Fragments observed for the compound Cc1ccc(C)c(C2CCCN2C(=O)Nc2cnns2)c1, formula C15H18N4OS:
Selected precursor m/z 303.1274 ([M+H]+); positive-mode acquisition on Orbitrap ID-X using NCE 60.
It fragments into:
> 30 %: 133.0647 / 105.0697 [C8H9+]
5–30 %: 159.1169 [C12H15+] / 144.0933 [C11H12+] / 131.0855 [C10H11+] / 129.0697 [C10H9+] / 127.9912 [C3H2N3OS+] / 123.0803 / 119.0854 [C9H11+] / 102.0118 [C2H4N3S+] / 79.0540
≤ 5 %: 130.0776 [C10H10+] / 117.0697 [C9H9+] / 103.0540 [C8H7+] / 91.0541 [C7H7+] / 70.0649 [C4H8N+]
